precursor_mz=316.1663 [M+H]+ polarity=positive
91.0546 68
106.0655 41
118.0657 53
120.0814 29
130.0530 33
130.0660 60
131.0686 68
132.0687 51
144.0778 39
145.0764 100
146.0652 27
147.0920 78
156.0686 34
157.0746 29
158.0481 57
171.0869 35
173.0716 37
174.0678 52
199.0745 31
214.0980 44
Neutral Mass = 315.1583
Candidate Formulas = C17H21N3O3 (+2.3 ppm), C15H26NO4P (-2.9 ppm), C12H27FNO5P (-6.5 ppm); 34 CHNOPSFCl formulas within 10 ppm
Formula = C17H21N3O3
Smiles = Cc1cc(NC(=O)CC2OCCCO2)n(-c2ccccc2C)n1
Instrument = Bruker timsTOF Pro 2
Collision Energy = 60 eV
Ccs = 169.9
